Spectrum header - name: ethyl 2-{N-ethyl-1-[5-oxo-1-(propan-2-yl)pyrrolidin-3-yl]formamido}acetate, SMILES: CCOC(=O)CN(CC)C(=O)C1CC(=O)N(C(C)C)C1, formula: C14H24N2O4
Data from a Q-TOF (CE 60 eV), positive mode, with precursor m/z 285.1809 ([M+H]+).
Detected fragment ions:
- ABUNDANT [30-100%]: 84.045
- LESS ABUNDANT [5-30%]: 72.081,104.071,112.040,132.103,140.071
- LOW ABUNDANCE [0-5%]: 70.065,84.081
Ion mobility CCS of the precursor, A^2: 168.0
